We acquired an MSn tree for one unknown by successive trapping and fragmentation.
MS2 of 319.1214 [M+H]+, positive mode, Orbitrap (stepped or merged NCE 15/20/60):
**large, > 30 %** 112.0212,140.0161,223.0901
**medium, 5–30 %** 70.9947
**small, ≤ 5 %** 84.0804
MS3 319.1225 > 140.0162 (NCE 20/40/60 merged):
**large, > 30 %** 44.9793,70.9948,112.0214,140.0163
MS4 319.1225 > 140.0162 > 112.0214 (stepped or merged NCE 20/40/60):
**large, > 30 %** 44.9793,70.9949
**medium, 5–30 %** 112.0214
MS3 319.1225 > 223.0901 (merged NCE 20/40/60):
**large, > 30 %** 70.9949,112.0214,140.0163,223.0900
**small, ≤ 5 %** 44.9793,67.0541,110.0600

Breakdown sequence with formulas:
C15H19N4O2S+ -(C9H13N3O)-> C6H6NOS+ -(CO)-> C5H6NS+
C15H19N4O2S+ -(C4H4N2O)-> C11H15N2OS+
Give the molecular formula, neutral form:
C15H18N4O2S
Putative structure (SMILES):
Cc1nc(C)c(C(=O)N2CCCC(Oc3cccnn3)C2)s1
